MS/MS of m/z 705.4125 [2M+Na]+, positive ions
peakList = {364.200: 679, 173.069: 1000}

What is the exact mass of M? 341.2103. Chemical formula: C20H27N3O2. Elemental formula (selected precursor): C40H54N6NaO4+. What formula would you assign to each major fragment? 364.200 C20H27N3NaO2+, 173.069 C8H10N2NaO+. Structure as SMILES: CN(C)C(=O)c1ccc(CN2CCCC(CO)(c3ccccc3)C2)[nH]1. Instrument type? Bruker timsTOF Pro 2. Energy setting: stepped 20/40/60 eV. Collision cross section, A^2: 259.8.
